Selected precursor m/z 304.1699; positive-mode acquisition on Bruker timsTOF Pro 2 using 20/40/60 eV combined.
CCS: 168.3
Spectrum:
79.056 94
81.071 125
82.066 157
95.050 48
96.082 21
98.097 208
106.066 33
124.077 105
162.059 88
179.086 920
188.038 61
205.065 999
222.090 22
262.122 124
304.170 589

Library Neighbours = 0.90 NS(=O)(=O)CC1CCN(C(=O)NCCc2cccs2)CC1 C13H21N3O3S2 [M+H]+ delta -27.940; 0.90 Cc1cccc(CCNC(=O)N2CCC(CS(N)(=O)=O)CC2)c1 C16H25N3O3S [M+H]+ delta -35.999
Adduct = [M+H]+
Candidate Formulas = C13H22F5NO (+1.5 ppm), C13H25N3O3S (+3.2 ppm), C10H24ClF2N5O (-3.7 ppm), C16H21F4N (+5.3 ppm), C8H23F2N7OS (-8.8 ppm); 19 CHNOPSFCl formulas within 10 ppm
Formula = C13H25N3O3S
Groups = sulfonamide; urea; piperidine
Name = N-(hex-5-en-3-yl)-4-(sulfamoylmethyl)piperidine-1-carboxamide
Smiles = C=CCC(CC)NC(=O)N1CCC(CS(N)(=O)=O)CC1
